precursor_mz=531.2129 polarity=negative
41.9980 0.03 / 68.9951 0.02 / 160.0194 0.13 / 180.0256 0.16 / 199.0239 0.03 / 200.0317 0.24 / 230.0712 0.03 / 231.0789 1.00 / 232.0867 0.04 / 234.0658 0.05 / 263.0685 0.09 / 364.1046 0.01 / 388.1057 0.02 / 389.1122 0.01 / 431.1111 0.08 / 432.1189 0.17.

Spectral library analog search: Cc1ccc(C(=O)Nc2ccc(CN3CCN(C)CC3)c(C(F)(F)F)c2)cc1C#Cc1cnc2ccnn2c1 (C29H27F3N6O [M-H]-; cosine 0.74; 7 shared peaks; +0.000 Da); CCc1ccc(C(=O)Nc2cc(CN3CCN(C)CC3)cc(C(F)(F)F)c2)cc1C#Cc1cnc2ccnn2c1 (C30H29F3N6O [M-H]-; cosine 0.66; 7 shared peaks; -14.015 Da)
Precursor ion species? [M-H]-
What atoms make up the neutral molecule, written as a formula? C29H27F3N6O
Count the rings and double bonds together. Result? 18
Report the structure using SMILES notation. Cc1ccc(C(=O)Nc2ccc(CN3CCN(C)CC3)c(C(F)(F)F)c2)cc1C#Cc1cnc2[nH]ncc2c1
Which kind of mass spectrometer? Orbitrap ID-X
Energy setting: 60% (normalized)
